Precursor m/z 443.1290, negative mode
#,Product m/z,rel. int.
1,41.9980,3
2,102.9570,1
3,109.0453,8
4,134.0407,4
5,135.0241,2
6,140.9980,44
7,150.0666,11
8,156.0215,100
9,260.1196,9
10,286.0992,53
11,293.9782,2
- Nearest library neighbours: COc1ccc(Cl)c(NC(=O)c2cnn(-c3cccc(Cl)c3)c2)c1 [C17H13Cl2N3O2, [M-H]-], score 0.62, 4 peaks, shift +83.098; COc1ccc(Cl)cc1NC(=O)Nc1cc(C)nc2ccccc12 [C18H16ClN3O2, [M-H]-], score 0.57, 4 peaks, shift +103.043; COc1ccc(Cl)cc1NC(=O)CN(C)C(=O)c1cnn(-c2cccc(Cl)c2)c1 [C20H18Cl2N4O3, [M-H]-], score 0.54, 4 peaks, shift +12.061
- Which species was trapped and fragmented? [M-H]-
- Formulas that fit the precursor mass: C22H22ClFN4O3 (-0.4 ppm), C17H22ClF5N4O2 (+2.5 ppm), C21H26ClFO7 (+2.6 ppm), C24H29O2PS2 (+3.6 ppm); 140 CHNOPSFCl formulas within 5 ppm
- Formula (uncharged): C22H22ClFN4O3
- Detected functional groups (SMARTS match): methoxy; urea; benzene ring; piperidine; aryl fluoride; aryl chloride
- Structure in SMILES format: COc1ccc(Cl)cc1NC(=O)N1CCCC(c2nnc(Cc3ccc(F)cc3)o2)C1
- Instrument: Orbitrap ID-X
- Collision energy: 30% (normalized)
